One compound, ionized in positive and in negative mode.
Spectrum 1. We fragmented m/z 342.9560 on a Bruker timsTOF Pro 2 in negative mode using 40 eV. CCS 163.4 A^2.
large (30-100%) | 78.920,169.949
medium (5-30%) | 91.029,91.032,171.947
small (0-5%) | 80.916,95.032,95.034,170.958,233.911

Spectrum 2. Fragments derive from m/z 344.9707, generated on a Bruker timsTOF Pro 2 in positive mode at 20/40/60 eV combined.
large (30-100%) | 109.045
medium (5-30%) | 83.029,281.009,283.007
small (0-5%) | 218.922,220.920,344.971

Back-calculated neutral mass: 343.9633 from 342.9560 as [M-H]-, 343.9634 from 344.9707 as [M+H]+.
{"formula": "C12H10BrFN2O2S", "fragments": "from the [M+H]+ precursor, 109.045 C7H6F+", "smiles": "O=S(=O)(Cc1cccc(F)c1)Nc1ncccc1Br"}
